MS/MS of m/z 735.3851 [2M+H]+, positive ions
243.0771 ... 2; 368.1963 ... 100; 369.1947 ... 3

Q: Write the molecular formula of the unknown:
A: C21H25N3O3
Q: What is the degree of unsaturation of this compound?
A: 11
Q: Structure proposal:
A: CC1(C)CN(C(=O)Cn2c(=O)ccn(Cc3ccccc3)c2=O)C1C1CC1
Q: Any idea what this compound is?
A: 1-benzyl-3-[2-(2-cyclopropyl-3,3-dimethylazetidin-1-yl)-2-oxoethyl]-1,2,3,4-tetrahydropyrimidine-2,4-dione
Q: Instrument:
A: Bruker timsTOF Pro 2
Q: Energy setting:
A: 20 eV
Q: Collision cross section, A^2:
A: 265.6
